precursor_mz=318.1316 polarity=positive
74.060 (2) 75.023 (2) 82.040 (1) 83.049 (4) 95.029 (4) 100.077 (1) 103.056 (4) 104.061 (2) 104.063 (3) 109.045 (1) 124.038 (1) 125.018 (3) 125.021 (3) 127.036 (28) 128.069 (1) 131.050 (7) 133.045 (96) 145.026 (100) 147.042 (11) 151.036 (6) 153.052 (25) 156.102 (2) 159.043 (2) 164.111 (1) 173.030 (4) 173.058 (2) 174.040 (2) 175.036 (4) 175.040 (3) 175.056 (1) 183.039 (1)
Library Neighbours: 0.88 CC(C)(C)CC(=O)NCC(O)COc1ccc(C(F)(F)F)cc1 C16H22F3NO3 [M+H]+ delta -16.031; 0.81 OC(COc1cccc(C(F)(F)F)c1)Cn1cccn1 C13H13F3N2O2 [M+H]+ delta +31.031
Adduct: [M+H]+
Neutral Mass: 317.1239
Formula: C15H18F3NO3
Precursor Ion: C15H19F3NO3+
Fragments: 153.052 C9H7F2+, 147.042 C7H6F3+, 145.026 C7H4F3+
Groups: amide, alcohol, benzene ring, trifluoromethyl
Smiles: O=C(NCC(O)COc1ccc(C(F)(F)F)cc1)C1CCC1
Instrument: Bruker timsTOF Pro 2
Collision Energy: 60 eV
Ccs: 176.4
